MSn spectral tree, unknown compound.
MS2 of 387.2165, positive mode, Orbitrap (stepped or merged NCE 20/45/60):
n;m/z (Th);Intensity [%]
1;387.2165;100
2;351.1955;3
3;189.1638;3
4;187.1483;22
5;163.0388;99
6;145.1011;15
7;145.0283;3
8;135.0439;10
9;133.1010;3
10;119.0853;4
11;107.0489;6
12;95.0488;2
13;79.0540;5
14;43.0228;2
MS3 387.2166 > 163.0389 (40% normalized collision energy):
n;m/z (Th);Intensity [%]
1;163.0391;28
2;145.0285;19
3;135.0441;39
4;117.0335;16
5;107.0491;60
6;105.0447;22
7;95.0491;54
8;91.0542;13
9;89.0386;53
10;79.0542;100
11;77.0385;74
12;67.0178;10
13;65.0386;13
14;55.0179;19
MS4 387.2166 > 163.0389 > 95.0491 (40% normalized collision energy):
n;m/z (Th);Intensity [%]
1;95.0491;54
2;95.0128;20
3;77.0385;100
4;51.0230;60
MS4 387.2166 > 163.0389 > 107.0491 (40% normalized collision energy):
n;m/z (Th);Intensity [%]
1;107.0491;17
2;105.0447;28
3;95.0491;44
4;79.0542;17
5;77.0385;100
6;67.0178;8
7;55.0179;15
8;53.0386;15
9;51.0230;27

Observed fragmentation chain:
C23H31O5+ -(C14H24O2)-> C9H7O3+ -(C3O2)-> C6H7O+
C23H31O5+ -(C14H24O2)-> C9H7O3+ -(C2O2)-> C7H7O+
1. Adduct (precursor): [M+H-H2O]+
2. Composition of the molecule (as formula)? C23H32O6
3. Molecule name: Mer NF5003B
4. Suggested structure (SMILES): CC1CCC2C(C)(C)C(O)C(O)CC2(C)C12Cc1c(O)cc(CO)c(C=O)c1O2
5. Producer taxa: Stachybotrys chartarum
